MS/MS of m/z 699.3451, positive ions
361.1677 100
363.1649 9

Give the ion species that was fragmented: [2M+Na]+. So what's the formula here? C16H26N4O2S. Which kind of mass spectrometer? Bruker timsTOF Pro 2. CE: 40 eV. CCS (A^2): 271.4.
